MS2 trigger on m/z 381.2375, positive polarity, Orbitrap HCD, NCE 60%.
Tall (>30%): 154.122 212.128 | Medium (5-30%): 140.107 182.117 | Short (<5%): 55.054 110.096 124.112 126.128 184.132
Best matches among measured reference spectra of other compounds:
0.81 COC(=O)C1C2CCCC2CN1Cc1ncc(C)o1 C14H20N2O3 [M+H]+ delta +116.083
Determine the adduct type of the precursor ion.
[M+H]+
Computed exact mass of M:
380.2311
Molecular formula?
C20H32N2O5
Write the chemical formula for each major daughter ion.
212.128 C11H18NO3+, 182.117 C10H16NO2+, 154.122 C9H16NO+, 140.107 C8H14NO+, 124.112 C8H14N+, 110.096 C7H12N+
Candidate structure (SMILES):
CC1(C)CN(C(=O)COCC(=O)N2CC(C)(C)C3COCC32)C2COCC21
